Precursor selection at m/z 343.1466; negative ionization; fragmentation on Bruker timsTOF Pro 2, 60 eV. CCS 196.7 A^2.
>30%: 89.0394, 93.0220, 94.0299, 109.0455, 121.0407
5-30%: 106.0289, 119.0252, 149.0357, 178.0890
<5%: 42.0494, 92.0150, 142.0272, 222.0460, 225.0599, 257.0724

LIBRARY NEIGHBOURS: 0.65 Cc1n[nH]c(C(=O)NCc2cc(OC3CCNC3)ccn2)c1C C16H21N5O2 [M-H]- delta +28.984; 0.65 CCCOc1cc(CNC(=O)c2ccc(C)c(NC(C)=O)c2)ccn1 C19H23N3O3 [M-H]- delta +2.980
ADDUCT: [M-H]-
NEUTRAL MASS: 344.1536
FORMULA: C19H21FN2O3
GROUPS: amide, benzene ring, pyridine, aryl fluoride
SMILES: Cc1ccc(C(=O)NCc2ccnc(OC3CCOCC3)c2)cc1F
NAME: 3-fluoro-4-methyl-N-{[2-(oxan-4-yloxy)pyridin-4-yl]methyl}benzamide
